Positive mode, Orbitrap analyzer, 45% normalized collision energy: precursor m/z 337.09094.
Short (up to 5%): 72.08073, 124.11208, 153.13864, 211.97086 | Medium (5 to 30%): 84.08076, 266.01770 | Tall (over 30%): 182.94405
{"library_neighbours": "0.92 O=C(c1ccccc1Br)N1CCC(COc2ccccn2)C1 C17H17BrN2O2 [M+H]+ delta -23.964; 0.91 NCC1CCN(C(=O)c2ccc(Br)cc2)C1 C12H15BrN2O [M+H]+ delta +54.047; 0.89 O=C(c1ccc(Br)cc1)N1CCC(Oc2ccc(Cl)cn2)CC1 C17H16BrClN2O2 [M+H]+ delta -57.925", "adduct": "[M+H]+", "neutral_mass": "336.0837", "formula": "C16H21BrN2O", "precursor_ion": "C16H22BrN2O+", "rdbe": "7", "smiles": "O=C(c1cccc(Br)c1)N1CCC(N2CCCC2)CC1"}
